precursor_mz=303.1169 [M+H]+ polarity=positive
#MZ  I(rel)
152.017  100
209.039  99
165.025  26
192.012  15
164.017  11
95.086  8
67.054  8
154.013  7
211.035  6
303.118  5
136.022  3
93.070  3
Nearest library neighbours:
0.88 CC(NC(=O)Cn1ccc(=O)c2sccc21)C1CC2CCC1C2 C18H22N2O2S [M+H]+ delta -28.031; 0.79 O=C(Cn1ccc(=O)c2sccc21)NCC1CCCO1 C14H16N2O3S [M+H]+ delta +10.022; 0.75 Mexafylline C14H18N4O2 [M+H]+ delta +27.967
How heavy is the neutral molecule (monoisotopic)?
302.1089
Write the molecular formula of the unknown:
C16H18N2O2S
Which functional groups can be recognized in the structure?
amide, pyridine, thiophene
Annotated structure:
O=C(Cn1ccc(=O)c2sccc21)NC(C1CC1)C1CC1
Instrument:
Bruker timsTOF Pro 2
CE:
40 eV
CCS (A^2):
174.0
